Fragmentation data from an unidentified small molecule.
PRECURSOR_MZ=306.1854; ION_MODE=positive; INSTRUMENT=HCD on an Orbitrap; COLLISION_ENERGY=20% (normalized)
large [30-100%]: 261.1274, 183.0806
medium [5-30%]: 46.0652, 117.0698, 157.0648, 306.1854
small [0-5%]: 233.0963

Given [M+H]+, one obtains M = 306.1854 - 1.0073 = 305.1781 Da.
Entry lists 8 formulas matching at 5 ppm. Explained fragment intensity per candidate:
C13H25ClFN5 -0.4 ppm, 90%
C21H23NO +0.5 ppm, 100%
C13H24F5NO +1.0 ppm, 59%
C11H21F2N7O +1.8 ppm, 82%
C13H27N3O3S +2.7 ppm, 57%
best_formula=C21H23NO ppm_error=+0.5 rdbe=11
Product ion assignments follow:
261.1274 C19H17O+, loss of dimethylamine or ethylamine (C2H7N)
183.0806 C13H11O+, loss of C8H13N
157.0648 C11H9O+, loss of C10H15N
117.0698 C9H9+, loss of C12H15NO
46.0652 C2H8N+, loss of C19H16O
Substructure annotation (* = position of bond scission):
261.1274 *C(CCOc1cccc2ccccc12)c1ccccc1
183.0806 *C(*)CCOc1cccc2ccccc12
157.0648 *COc1cccc2ccccc12
117.0698 *CCC(*)c1ccccc1
Compound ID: Dapoxetine; molecular formula C21H23NO; SMILES CN(C)C(CCOc1cccc2ccccc12)c1ccccc1
Configuration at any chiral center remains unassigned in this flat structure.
